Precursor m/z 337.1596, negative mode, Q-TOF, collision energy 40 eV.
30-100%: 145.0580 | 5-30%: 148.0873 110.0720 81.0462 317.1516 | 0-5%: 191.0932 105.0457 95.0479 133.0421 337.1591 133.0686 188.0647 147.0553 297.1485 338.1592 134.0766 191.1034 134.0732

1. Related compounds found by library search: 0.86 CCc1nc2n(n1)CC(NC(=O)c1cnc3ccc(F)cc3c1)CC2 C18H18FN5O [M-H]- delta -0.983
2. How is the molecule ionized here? [M-H]-
3. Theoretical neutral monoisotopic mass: 338.1667
4. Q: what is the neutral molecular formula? C15H20F2N6O
5. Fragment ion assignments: 317.1516 C15H18FN6O-; 191.0932 C9H11N4O-; 148.0873 C8H10N3-; 145.0580 C6H7F2N2-; 110.0720 C5H8N3-; 105.0457 C6H5N2-; 81.0462 C4H5N2-
6. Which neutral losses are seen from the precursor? FH (hydrogen fluoride) to 317.1516
7. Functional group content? amide; pyrazole
8. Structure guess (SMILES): CCc1nc2n(n1)CC(NC(=O)c1cn(CC(F)F)nc1C)CC2
